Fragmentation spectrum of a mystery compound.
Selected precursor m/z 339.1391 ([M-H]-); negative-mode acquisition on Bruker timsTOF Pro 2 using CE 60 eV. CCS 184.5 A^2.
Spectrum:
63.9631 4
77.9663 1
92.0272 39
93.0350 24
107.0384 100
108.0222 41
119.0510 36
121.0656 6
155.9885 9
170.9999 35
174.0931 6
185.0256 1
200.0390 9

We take [M-H]-, so the intact neutral weighs 339.1391 + 1.0073 = 340.1464 Da.
Taking C16H24N2O4S from the 60 candidates at 10 ppm (+2.1 ppm error, RDBE 6).
MS2 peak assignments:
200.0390 C8H10NO3S-, loss of C8H13NO
155.9885 C6H4O3S-, loss of C10H19N2O
121.0656 C8H9O-, loss of C8H14N2O3S
119.0510 C8H7O-, loss of C8H16N2O3S
107.0384 C6H5NO-, loss of C10H18NO3S
93.0350 C6H5O-, loss of C10H18N2O3S
92.0272 C6H4O-, loss of C10H19N2O3S
Everything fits CCNC(=O)C1(NS(=O)(=O)c2ccc(OCC)cc2)CCCC1, a C16H24N2O4S molecule.
